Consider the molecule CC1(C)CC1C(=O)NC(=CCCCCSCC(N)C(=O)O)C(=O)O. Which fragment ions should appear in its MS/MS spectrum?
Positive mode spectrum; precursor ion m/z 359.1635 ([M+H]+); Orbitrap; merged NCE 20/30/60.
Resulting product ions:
above 30% of base peak: 97.064
5-30%: 69.069 79.054 98.096 113.042 130.068 202.089 219.116 263.105
below 5%: 41.038 43.018 156.084
